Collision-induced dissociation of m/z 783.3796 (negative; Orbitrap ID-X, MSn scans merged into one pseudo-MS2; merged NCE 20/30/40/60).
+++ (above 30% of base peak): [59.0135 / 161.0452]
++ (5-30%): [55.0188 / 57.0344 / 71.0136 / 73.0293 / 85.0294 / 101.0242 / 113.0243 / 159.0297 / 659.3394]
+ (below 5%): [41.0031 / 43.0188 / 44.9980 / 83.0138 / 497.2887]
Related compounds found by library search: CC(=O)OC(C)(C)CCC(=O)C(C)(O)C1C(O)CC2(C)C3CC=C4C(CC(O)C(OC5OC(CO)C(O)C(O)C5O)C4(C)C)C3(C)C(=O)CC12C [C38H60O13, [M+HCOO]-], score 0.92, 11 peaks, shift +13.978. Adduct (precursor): [M+HCOO]-. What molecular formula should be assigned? C38H58O14. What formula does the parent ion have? C39H59O16-. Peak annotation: 161.0452 C6H9O5-, 71.0136 C3H3O2-, 59.0135 C2H3O2-. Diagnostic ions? 113.0243 = hexuronic-acid or hexose ring fragment; 59.0135 = acetate or sugar cross-ring ion. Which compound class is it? Steroids and steroid derivatives / Steroid lactones. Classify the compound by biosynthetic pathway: Terpenoids / Steroids / Cardenolides. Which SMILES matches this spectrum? OC1C(CO)OC(OC2C(C)OC(OC3CCC4(C)C(CCC5C4CCC4(C)C(C6=CC(=O)OC6)C(OC(C)=O)CC54O)C3)CC2OC)C(O)C1O. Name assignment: Urechitoxin.
